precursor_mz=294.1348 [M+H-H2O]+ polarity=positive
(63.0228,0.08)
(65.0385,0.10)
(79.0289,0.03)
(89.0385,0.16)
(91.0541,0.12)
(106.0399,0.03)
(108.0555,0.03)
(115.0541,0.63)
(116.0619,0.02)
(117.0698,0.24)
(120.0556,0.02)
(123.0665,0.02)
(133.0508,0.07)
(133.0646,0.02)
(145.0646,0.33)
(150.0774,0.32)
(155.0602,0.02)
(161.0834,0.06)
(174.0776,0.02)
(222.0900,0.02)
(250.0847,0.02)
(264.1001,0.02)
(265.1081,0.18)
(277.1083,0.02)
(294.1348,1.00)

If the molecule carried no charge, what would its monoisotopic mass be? 311.1382
Formula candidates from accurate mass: C16H17N5O2 (-0.4 ppm), C16H25NOS2 (+1.1 ppm), C13H26FNO2S2 (-2.6 ppm), C11H17F4N5O (+3.7 ppm); 14 CHNOPSFCl formulas within 5 ppm
Candidate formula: C16H17N5O2
Give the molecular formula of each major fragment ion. 265.1081 C15H13N4O+, 150.0774 C6H8N5+, 145.0646 C10H9O+, 117.0698 C9H9+, 115.0541 C9H7+, 91.0541 C7H7+, 89.0385 C7H5+, 65.0385 C5H5+
Fingerprint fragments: 91.0541 = benzyl/tropylium
Propose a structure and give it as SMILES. Cn1cnc2c(NCC(O)c3ccc4c(c3)CCO4)ncnc21
Which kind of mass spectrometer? Orbitrap ID-X, MSn scans merged into one pseudo-MS2
Which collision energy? merged NCE 20/40/60
